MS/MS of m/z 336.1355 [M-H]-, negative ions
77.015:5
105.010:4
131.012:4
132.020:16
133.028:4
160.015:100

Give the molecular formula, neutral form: C19H19N3O3. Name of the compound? N-(5-cyano-6-methoxypyridin-3-yl)-4-phenyloxane-4-carboxamide. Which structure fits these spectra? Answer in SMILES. COc1ncc(NC(=O)C2(c3ccccc3)CCOCC2)cc1C#N. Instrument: Bruker timsTOF Pro 2. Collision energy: 60 eV. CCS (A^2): 185.1.
